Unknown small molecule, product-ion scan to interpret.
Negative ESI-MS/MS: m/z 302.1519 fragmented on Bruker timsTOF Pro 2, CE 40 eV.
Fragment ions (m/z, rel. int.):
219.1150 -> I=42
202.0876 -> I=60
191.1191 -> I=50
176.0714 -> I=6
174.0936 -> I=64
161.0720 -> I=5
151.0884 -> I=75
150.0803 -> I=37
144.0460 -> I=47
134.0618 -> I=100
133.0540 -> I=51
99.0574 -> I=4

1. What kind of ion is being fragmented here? [M-H]-
2. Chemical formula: C16H21N3O3
3. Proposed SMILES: CCC1Oc2cc(C(C)NC(=O)NC3CC3)ccc2NC1=O
